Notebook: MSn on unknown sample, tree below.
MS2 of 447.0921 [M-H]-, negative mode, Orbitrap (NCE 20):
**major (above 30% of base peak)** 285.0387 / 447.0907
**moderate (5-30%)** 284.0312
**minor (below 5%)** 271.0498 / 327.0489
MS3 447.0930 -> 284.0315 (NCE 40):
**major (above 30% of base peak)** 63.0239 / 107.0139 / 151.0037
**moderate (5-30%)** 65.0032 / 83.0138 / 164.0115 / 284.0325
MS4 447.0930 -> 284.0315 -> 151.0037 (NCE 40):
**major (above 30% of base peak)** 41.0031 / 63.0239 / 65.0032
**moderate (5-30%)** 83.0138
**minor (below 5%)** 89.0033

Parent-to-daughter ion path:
C21H19O11- -(C6H11O5)-> C15H8O6-
- Formula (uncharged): C21H20O11
- Biosynthetic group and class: Shikimates and Phenylpropanoids; Flavonoids; Flavonols
- Can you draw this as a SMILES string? O=c1c(O)c(-c2ccc(O)cc2)oc2cc(OC3OC(CO)C(O)C(O)C3O)cc(O)c12
- Which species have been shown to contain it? Sedum sarmentosum, Maclura pomifera and 30 more
